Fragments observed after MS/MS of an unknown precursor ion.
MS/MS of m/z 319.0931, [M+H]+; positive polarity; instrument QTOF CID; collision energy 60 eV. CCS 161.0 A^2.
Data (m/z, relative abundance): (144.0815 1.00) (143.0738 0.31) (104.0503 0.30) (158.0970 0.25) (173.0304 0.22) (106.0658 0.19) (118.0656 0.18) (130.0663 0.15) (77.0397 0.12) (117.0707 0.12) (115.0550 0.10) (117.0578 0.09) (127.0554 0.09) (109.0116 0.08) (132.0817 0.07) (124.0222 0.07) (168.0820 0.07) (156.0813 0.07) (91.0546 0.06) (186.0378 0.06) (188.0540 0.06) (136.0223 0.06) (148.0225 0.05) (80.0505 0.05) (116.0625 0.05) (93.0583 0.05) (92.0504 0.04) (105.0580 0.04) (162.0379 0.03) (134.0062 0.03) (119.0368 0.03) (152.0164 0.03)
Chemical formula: C13H16F2N2O3S
Tentative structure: NC(=O)CC1CCN(c2ccccc2S(=O)(=O)C(F)F)C1
